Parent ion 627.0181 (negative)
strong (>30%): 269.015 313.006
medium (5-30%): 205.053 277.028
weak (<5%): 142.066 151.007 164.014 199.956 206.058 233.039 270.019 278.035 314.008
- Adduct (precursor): [2M-H]-
- Exact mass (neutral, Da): 314.0128
- From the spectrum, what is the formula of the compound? C12H11ClN2O4S
- Assign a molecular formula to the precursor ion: C24H21Cl2N4O8S2-
- Major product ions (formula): 269.015 C11H10ClN2O2S-
- Substructure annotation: carboxylic acid; nitrile; sulfonamide; benzene ring; pyrrolidine; aryl chloride
- Structure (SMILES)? N#Cc1ccc(S(=O)(=O)N2CCC(C(=O)O)C2)c(Cl)c1
- Name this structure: 1-(2-chloro-4-cyanobenzenesulfonyl)pyrrolidine-3-carboxylic acid
- Instrument: Bruker timsTOF Pro 2
- Collision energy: stepped 20/40/60 eV
- Collision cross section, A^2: 227.1
